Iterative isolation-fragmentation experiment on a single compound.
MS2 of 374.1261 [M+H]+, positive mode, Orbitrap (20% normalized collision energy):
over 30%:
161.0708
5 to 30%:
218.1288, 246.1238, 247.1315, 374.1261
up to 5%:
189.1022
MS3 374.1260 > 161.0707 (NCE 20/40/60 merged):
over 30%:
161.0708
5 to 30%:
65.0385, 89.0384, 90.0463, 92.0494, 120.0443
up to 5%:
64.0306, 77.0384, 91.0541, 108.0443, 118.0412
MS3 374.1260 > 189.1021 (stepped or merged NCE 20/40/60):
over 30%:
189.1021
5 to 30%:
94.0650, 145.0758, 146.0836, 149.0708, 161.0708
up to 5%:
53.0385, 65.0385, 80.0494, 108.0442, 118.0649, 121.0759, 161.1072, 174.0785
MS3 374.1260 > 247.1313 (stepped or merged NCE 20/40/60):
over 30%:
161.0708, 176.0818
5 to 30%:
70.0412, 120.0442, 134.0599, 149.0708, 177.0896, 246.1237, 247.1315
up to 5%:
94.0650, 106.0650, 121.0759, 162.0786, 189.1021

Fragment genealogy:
C19H21ClN3O3+ -(C10H12ClNO2)-> C9H9N2O+
C19H21ClN3O3+ -(C6H4ClO)-> C13H17N3O2+
formula: C19H20ClN3O3
smiles: Cn1nc(CNC(=O)C(C)(C)Oc2ccc(Cl)cc2)cc1-c1ccco1
